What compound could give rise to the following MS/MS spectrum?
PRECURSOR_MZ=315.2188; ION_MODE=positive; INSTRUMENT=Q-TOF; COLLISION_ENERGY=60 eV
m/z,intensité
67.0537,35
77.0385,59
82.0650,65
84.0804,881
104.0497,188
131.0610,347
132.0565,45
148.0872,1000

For [M+H]+ the neutral molecule weighs 315.2188 - 1.0073 = 314.2115.
Formula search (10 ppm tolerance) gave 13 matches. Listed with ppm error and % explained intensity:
C16H31N2O2P -2.5 ppm, 80%
C18H26N4O +2.7 ppm, 100%
C11H23FN10 +7.7 ppm, 85%
C18H26N4O explains the most fragment signal, so it is taken as the formula (+2.7 ppm, 8 rings plus double bonds).
What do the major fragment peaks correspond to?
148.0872 C8H10N3+, loss of C10H17NO
131.0610 C8H7N2+, loss of C10H20N2O
104.0497 C7H6N+, loss of C11H21N3O
84.0804 C5H10N+, loss of C13H17N3O; tetrahydropyridinium (piperidine type)
82.0650 C5H8N+, loss of C13H19N3O
Formula C18H26N4O - structure Cc1cc(C)c(C#N)c(NC2CCN(C(=O)CC(C)C)CC2)n1.
